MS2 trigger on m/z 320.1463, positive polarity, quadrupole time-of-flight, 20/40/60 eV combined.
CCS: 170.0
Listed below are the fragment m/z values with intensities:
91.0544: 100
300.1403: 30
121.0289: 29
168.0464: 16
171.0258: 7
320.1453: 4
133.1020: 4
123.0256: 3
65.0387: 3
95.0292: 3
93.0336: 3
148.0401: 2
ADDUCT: [M+H]+
FORMULA: C18H19F2NO2
FRAGMENTS: 300.1403 C18H19FNO2+, 171.0258 C8H5F2O2+, 168.0464 C8H7FNO2+, 121.0289 C7H5O2+, 91.0544 C7H7+, 65.0387 C5H5+
NEUTRAL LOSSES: FH (hydrogen fluoride) to 300.1403
DIAGNOSTIC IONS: 91.0544 = benzyl/tropylium
NAME: 2-(difluoromethoxy)-N-(2-phenylbutyl)benzamide
SMILES: c1ccc(C(=O)NCC(CC)c2ccccc2)c(OC(F)F)c1
